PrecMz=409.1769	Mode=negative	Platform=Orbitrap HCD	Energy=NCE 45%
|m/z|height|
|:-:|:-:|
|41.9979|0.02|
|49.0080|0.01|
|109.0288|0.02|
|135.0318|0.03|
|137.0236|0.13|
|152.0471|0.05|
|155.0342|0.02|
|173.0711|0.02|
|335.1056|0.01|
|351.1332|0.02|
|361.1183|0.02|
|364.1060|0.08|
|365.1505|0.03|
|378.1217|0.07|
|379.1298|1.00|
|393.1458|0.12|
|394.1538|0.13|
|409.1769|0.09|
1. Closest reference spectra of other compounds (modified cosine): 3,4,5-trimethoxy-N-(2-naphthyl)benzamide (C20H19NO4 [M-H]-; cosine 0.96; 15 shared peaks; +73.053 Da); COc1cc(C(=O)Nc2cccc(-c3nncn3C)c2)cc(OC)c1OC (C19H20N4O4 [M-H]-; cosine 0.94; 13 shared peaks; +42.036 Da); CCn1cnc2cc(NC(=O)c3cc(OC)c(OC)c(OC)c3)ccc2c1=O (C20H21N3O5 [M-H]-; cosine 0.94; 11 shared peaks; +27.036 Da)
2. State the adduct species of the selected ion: [M-H]-
3. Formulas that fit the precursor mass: C23H26N2O5 (0.0 ppm), C26H31ClS (+1.6 ppm), C17H27N6O4P (+2.5 ppm), C20H27FN2O6 (-2.8 ppm), C18H26F4N2O4 (+3.2 ppm); 62 CHNOPSFCl formulas within 5 ppm
4. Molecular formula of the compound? C23H26N2O5
5. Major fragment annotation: 394.1538 C22H22N2O5-; 393.1458 C22H21N2O5-; 379.1298 C21H19N2O5-; 378.1217 C21H18N2O5-; 364.1060 C20H16N2O5-
6. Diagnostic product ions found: 41.9979 = cyanate
7. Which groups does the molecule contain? amide; methoxy; benzene ring
8. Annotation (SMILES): COc1cc(C(=O)Nc2ccc3c(c2)N(C(=O)C2CC2)CCC3)cc(OC)c1OC
